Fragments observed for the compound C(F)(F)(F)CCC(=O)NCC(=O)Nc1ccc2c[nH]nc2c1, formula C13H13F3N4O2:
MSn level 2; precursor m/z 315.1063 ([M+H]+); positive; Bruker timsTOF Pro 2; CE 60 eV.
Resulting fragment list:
abundant (over 30%): 80.0497; 107.0612; 117.0456; 134.0720
less abundant (5 to 30%): 77.0205; 90.0345; 92.0506; 97.0264; 118.0529; 119.0610; 125.0215; 133.0640; 146.0722
low abundance (up to 5%): 106.0656
